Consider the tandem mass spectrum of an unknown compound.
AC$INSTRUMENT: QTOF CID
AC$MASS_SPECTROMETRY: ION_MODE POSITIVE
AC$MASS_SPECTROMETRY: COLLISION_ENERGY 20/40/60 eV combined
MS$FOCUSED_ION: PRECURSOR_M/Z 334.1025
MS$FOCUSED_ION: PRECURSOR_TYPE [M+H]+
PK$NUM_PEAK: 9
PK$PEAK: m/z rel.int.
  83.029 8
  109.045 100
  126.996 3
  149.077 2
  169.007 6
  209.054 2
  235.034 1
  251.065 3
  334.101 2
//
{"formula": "C16H16FN3O2S", "smiles": "CC(=O)Nc1nc(C(=O)N(Cc2ccc(F)cc2)C2CC2)cs1", "name": "N-cyclopropyl-2-acetamido-N-[(4-fluorophenyl)methyl]-1,3-thiazole-4-carboxamide"}
